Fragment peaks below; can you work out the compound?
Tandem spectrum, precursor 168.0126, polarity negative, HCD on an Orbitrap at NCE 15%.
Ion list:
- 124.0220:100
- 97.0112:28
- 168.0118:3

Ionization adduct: [M-H]-
Top-ranked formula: C7H7NO2S
Can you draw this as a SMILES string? c1nc(C2CC2)c(C(=O)O)s1
Assigned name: 4-cyclopropyl-1,3-thiazole-5-carboxylic acid
